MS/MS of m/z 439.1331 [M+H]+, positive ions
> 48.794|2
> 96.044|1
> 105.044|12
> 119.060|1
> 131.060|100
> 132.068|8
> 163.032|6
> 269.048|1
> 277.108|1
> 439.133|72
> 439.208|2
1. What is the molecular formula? C24H18N6OS
2. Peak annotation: 163.032 C8H7N2S+; 132.068 C8H8N2+; 131.060 C8H7N2+
3. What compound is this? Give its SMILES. c1cccc2nc(CSc3nnc4c5ccccc5nc(-c5ccc(OC)cc5)n34)cn12
4. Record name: 3-[({IMIDAZO[1,2-A]PYRIDIN-2-YL}METHYL)SULFANYL]-5-(4-METHOXYPHENYL)-[1,2,4]TRIAZOLO[4,3-C]QUINAZOLINE
5. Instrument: Orbitrap ID-X
6. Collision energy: stepped or merged NCE 20/45/60
